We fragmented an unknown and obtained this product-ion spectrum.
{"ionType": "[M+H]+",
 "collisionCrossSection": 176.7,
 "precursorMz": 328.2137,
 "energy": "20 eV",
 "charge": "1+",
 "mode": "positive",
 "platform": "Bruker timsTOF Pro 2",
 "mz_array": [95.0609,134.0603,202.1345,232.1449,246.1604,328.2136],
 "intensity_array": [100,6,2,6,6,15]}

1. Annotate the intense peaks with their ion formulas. 232.1449 C13H18N3O+; 134.0603 C8H8NO+; 95.0609 C5H7N2+
2. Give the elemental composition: C18H25N5O
3. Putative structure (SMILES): CNc1ccccc1C(=O)N1CCCN(Cc2cnn(C)c2)CC1
